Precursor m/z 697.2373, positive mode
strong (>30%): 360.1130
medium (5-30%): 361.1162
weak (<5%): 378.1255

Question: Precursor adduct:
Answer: [2M+Na]+
Question: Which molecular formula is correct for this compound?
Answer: C16H17F2N3O3
Question: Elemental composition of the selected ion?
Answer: C32H34F4N6NaO6+
Question: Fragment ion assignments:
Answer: 360.1130 C16H17F2N3NaO3+
Question: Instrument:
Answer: Bruker timsTOF Pro 2
Question: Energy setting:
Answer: 40 eV
Question: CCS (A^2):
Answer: 242.1
